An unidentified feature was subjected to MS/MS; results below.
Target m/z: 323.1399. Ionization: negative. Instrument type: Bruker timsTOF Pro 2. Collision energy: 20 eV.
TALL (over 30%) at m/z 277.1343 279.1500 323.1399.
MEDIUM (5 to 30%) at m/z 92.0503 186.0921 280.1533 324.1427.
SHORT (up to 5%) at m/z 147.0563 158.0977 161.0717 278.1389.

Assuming [M-H]-, subtracting the adduct gives 323.1399 + 1.0073 = 324.1472 Da for the neutral.
For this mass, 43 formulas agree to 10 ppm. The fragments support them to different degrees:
C19H20N2O3 -0.7 ppm, 91%
C10H22FN6O3P -1.0 ppm, 89%
C11H22ClFN6O2 -1.6 ppm, 88%
Record: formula C19H20N2O3; mass accuracy -0.7 ppm; RDBE 11; chosen by fragment support.
Key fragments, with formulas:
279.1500 C18H19N2O-, loss of carbon dioxide (CO2)
277.1343 C18H17N2O-, loss of formic acid (or H2O + CO) (CH2O2)
186.0921 C12H12NO-, loss of C7H7NO2
161.0717 C9H9N2O-, loss of C10H10O2
92.0503 C6H6N-, loss of C13H13NO3
The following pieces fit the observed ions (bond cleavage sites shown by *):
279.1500 *c1ccccc1C1CCN(C(=O)c2ccc(C)nc2)CC1
277.1343 *c1ccccc1C1CCN(C(=O)c2ccc(C)nc2)CC1
92.0503 *c1ccc(C)nc1
The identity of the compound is Cc1ccc(C(=O)N2CCC(c3ccccc3C(=O)O)CC2)cn1, formula C19H20N2O3.
